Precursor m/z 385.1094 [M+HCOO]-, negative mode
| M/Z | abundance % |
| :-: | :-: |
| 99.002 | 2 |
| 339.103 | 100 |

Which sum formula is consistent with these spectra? C16H16N6OS
Which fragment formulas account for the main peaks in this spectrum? 339.103 C16H15N6OS-
Which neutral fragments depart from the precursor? CH2O2 (formic acid from the adduct) to 339.103
Which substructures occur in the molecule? amide, benzene ring, pyrazole
Inferred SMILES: Cc1nnc(N2CC(NC(=O)c3cccc(-n4cccn4)c3)C2)s1
Instrument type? Orbitrap ID-X
Collision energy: NCE 20
